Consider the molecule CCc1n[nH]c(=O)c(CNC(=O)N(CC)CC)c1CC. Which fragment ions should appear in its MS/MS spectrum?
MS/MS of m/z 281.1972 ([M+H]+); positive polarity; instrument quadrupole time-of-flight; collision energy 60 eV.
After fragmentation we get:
```
74.0973;251
81.0452;277
83.0599;128
92.0500;198
94.0652;300
95.0491;132
107.0605;222
109.0760;823
121.0761;176
137.1074;1000
149.0714;412
165.1015;382
```
Collision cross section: 167.3
